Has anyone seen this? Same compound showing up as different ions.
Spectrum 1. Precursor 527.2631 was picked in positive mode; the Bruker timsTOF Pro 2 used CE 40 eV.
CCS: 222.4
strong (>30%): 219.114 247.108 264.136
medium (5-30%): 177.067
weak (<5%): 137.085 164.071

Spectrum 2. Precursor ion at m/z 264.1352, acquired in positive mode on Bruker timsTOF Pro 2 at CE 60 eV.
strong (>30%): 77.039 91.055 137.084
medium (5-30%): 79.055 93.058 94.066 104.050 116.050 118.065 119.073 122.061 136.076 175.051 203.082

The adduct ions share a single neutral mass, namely 263.1279 from 527.2631 as [2M+H]+, 263.1279 from 264.1352 as [M+H]+.
Question: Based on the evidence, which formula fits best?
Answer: C13H17N3O3
Question: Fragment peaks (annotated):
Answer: from the [2M+H]+ precursor, 264.136 C13H18N3O3+, 247.108 C13H15N2O3+, 219.114 C12H15N2O2+, 177.067 C9H9N2O2+, 164.071 C9H10NO2+
Question: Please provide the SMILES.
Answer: CC(C)c1cc(C(=O)NC2(C(N)=O)CC2)cc(O)n1
